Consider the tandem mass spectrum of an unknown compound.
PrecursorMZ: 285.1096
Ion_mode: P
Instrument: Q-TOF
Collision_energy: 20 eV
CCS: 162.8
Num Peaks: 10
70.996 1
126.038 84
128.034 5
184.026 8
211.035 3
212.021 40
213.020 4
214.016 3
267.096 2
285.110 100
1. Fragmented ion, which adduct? [M+H-H2O]+
2. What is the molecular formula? C13H22N2O2S2
3. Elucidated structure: CCc1nc(CS(=O)C(C)C(=O)NCC(C)C)cs1
4. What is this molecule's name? 2-[(2-ethyl-1,3-thiazol-4-yl)methanesulfinyl]-N-(2-methylpropyl)propanamide
